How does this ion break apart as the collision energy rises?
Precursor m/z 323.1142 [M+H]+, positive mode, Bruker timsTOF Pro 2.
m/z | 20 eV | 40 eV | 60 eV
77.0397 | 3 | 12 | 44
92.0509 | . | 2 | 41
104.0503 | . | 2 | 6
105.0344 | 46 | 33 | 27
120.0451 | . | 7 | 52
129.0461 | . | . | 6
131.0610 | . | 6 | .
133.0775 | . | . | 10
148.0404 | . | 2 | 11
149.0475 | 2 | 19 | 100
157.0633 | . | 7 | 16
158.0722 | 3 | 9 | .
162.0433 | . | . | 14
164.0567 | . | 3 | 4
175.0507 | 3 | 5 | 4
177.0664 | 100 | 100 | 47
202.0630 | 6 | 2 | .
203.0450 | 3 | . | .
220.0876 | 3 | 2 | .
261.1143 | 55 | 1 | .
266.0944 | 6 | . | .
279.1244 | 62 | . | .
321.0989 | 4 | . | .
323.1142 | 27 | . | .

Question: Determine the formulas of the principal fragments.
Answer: 279.1244 C16H15N4O+, 177.0664 C9H9N2O2+, 162.0433 C8H6N2O2+, 148.0404 C8H6NO2+, 133.0775 C8H9N2+, 120.0451 C7H6NO+, 92.0509 C6H6N+, 77.0397 C6H5+
Question: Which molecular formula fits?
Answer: C17H14N4O3
Question: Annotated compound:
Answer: 3-methyl-5-{[(5-phenyl-1,2,4-oxadiazol-3-yl)methyl]amino}-2,3-dihydro-1,3-benzoxazol-2-one
Question: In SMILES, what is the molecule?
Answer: Cn1c(=O)oc2ccc(NCc3noc(-c4ccccc4)n3)cc21
